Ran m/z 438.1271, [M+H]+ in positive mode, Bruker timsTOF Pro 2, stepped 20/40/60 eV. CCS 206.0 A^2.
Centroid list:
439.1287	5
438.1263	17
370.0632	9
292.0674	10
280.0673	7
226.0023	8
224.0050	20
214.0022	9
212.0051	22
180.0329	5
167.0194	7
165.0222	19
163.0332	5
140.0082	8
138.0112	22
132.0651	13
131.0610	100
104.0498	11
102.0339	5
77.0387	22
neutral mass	437.1189
diagnostic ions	77.0387 = phenyl
formula	C21H20ClN7S
rdbe	15
smiles	Clc1ccccc1-c1nnc(SCc2nnnn2-c2ccccc2)n1C1CCCC1
